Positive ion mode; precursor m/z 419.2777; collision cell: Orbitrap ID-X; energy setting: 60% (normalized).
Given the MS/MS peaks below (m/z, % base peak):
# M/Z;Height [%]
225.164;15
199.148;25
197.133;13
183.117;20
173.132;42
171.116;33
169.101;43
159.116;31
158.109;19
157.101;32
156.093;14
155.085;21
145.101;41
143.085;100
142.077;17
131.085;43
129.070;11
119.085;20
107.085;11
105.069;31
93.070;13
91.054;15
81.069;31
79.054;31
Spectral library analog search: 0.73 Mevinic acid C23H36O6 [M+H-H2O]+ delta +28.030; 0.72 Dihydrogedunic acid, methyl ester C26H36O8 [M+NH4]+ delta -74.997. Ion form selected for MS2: [M+H-H2O]+. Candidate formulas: C26H41FO2S (-0.3 ppm), C19H38F2N6OS (+3.2 ppm), C25H40O6 (-3.4 ppm); 21 CHNOPSFCl formulas within 5 ppm. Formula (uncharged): C25H40O6. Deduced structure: CCC(C)(C)C(=O)OC1CC(C)C=C2C=CC(C)C(CCC(O)CC(O)CC(=O)O)C21. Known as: Simvastatin acid.
